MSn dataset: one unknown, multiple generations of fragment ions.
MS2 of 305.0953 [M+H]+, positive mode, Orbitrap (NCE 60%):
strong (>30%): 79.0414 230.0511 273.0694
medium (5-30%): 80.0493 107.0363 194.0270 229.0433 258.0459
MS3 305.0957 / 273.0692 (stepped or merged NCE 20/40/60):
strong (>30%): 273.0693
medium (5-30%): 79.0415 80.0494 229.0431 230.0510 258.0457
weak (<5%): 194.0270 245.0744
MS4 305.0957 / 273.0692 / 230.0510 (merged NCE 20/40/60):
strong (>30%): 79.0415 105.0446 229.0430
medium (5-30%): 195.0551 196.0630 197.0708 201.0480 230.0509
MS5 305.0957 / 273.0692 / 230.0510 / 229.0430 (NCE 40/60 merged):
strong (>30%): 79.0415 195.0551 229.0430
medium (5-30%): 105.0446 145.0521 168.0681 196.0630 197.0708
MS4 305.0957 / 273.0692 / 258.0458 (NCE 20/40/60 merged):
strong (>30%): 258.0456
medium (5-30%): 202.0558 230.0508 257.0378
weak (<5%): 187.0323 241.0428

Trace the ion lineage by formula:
C15H17N2O3S+, minus CH4O gives C14H13N2O2S+, minus C2H3O gives C12H10N2OS+, minus H gives C12H9N2OS+
C15H17N2O3S+, minus CH4O gives C14H13N2O2S+, minus CH3 gives C13H10N2O2S+
Empirical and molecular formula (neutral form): C15H16N2O3S
Identify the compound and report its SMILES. CCc1c(C)sc(NC(=O)c2ccncc2)c1C(=O)OC
